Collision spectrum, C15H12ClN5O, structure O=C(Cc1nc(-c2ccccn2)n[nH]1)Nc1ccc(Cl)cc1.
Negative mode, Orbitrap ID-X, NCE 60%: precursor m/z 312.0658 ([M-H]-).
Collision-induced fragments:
Tall, over 30% | 130.054 159.068
Medium, 5 to 30% | 131.062
Short, up to 5% | 162.044 185.047
